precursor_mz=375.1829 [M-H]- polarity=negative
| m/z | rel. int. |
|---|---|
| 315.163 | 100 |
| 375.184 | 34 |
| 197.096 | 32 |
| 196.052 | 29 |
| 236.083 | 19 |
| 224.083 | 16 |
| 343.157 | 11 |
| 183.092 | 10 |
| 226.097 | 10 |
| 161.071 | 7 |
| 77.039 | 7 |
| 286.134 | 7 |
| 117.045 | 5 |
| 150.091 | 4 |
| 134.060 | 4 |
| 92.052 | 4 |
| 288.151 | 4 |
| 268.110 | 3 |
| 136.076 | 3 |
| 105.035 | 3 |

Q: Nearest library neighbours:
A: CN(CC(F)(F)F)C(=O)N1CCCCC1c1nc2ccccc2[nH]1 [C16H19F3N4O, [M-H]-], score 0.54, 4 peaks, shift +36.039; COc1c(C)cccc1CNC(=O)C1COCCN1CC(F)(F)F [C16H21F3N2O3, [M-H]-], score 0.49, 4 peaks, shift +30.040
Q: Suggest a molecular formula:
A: C22H24N4O2
Q: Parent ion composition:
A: C22H23N4O2-
Q: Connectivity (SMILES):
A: CN(Cc1ccccc1OC)C(=O)Nc1c2c(nn1-c1ccccc1)CCC2
Q: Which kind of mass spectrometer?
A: Bruker timsTOF Pro 2
Q: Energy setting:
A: 40 eV
Q: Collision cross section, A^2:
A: 197.3
